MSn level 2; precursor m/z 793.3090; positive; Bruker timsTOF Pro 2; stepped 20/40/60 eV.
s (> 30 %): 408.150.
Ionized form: [2M+Na]+. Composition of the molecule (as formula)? C21H21F2N3O2. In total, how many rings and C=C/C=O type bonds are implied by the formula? 12.
